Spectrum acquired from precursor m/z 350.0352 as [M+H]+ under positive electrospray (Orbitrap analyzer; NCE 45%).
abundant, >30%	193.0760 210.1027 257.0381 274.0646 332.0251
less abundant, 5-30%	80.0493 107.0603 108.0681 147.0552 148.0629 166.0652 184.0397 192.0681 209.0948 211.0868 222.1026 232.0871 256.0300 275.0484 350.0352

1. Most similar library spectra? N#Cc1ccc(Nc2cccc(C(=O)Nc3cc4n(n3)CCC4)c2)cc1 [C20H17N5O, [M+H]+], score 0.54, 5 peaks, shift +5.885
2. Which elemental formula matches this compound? C15H12ClN3O3S
3. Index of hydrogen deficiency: 11
4. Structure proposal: O=C(CCl)Nc1cccc(NC2=NS(=O)(=O)c3ccccc32)c1
